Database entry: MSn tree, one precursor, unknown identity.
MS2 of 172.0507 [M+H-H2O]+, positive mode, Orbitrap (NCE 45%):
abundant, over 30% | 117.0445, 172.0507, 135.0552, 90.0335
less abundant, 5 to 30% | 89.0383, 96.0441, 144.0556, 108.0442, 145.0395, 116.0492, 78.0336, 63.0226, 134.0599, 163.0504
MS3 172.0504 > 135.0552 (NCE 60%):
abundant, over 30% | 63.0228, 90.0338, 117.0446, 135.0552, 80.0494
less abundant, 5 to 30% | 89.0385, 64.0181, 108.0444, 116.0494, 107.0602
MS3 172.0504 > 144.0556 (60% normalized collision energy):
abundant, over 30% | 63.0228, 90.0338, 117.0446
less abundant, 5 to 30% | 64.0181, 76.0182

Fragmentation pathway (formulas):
C9H6N3O+ -(CO)-> C8H6N3+
FORMULA	C9H7N3O2
SMILES	O=C(O)c1cccnc1-n1cccn1
NAME	2-(1H-pyrazol-1-yl)pyridine-3-carboxylic acid
